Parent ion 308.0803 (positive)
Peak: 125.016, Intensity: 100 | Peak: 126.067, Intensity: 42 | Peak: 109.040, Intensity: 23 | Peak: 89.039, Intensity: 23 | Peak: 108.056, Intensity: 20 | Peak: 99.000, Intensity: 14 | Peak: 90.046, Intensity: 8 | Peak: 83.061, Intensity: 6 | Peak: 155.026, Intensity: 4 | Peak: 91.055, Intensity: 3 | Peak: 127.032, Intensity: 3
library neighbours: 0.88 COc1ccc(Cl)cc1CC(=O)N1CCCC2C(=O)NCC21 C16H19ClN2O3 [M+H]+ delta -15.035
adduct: [M+H]+
formula: C14H14ClN3O3
precursor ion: C14H15ClN3O3+
groups: amide; methoxy; benzene ring; pyrimidine; aryl chloride
smiles: COc1cccc(Cl)c1CC(=O)Nc1cc(C)[nH]c(=O)n1
instrument: Bruker timsTOF Pro 2
collision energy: 60 eV
ccs: 169.4
